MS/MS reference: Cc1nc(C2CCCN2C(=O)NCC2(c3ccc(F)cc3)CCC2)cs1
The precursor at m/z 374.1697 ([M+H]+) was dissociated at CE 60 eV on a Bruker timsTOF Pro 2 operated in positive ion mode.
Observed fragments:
Tall (above 30% of base peak): 111.027 / 152.054 | Medium (5-30%): 77.040 / 94.066 / 100.022 / 109.046 / 112.024 / 118.066 / 139.046 | Short (below 5%): 113.030 / 137.030 / 140.054 / 150.038 / 195.059
Collision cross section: 182.0
